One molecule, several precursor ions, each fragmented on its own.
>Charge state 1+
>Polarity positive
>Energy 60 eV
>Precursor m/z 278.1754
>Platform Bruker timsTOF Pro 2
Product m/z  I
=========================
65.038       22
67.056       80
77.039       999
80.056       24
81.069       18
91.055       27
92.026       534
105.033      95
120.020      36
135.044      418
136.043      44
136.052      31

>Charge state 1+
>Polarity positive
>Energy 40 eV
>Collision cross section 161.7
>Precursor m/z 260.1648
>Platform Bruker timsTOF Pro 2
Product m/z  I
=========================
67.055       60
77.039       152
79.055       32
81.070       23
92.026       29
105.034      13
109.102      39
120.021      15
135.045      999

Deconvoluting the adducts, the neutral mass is 277.1681 from 278.1754 as [M+H]+, 277.1681 from 260.1648 as [M+H-H2O]+.
Formula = C16H23NO3
Fragments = from the [M+H-H2O]+ precursor, 135.045 C8H7O2+, 109.102 C8H13+, 79.055 C6H7+, 77.039 C6H5+, 67.055 C5H7+
Smiles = COc1ccccc1C(=O)NCC1(O)CCCCCC1
Name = N-[(1-hydroxycycloheptyl)methyl]-2-methoxybenzamide
